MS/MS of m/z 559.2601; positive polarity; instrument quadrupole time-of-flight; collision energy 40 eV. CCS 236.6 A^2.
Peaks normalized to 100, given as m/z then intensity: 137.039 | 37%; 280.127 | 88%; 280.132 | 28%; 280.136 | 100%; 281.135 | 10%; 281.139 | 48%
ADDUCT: [2M+H]+
FORMULA: C15H18FNO3
GROUPS: carboxylic acid, amide, benzene ring, piperidine, aryl fluoride
SMILES: Fc1cccc(C(=O)N2CCC(CC(=O)O)CC2)c1C
